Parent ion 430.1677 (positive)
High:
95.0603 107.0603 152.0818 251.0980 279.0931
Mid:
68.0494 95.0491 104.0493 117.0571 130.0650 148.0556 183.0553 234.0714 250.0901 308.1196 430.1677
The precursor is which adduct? [M+H]+. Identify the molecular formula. C24H20FN5O2. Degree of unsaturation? 17. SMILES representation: O=C(Cc1cn(-c2ccccc2)nc1-c1ccc(F)cc1)NCC(=O)Nc1cccnc1. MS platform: Orbitrap ID-X, MSn scans merged into one pseudo-MS2. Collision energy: stepped or merged NCE 20/30/40/60.
